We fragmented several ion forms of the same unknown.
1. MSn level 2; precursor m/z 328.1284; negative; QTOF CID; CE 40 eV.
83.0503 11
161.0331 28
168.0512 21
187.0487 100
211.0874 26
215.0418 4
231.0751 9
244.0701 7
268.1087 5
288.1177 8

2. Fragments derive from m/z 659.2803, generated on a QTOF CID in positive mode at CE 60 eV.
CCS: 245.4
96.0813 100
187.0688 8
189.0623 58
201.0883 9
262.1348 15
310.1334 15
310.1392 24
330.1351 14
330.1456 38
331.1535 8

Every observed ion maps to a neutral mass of 329.1357 from 328.1284 as [M-H]-; 329.1365 from 659.2803 as [2M+H]+.
Composition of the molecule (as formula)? C15H18F3N3O2. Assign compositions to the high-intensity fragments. from the [2M+H]+ precursor, 262.1348 C14H17FN3O+, 96.0813 C6H10N+. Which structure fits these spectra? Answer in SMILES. O=C(C1CCc2[nH]nc(C(F)(F)F)c2C1)N1CC(O)(C2CC2)C1. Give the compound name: 3-cyclopropyl-1-[3-(trifluoromethyl)-4,5,6,7-tetrahydro-1H-indazole-5-carbonyl]azetidin-3-ol.
